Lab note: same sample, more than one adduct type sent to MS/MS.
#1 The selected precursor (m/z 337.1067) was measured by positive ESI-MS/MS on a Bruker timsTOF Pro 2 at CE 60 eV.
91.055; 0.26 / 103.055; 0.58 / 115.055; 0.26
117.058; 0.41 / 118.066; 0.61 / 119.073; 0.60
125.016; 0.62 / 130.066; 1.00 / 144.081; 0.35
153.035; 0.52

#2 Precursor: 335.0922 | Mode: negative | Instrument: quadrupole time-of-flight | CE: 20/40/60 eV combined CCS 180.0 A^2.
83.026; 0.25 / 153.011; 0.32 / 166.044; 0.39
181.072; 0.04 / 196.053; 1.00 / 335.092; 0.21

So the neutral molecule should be 336.0994 from 337.1067 as [M+H]+, 336.0995 from 335.0922 as [M-H]-.
- Composition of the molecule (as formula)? C15H17ClN4O3
- Note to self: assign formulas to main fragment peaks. from the [M+H]+ precursor, 130.066 C9H8N+, 125.016 C7H6Cl+, 119.073 C8H9N+, 118.066 C8H8N+, 103.055 C8H7+
- SMILES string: Cc1nonc1CNC(=O)N1CCOC(c2ccc(Cl)cc2)C1
- Assigned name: 2-(4-chlorophenyl)-N-[(4-methyl-1,2,5-oxadiazol-3-yl)methyl]morpholine-4-carboxamide
